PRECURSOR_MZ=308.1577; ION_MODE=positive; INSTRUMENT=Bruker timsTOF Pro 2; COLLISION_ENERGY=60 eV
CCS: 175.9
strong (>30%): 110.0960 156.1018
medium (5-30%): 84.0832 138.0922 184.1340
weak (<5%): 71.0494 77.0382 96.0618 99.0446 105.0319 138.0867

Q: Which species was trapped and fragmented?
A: [M+Na]+
Q: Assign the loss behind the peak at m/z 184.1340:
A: C3H5N2NaO2
Q: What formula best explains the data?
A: C13H23N3O4
Q: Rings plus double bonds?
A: 4
Q: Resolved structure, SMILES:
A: CCOC(=O)C1CCCN(C(C)C(=O)NC(=O)NC)C1
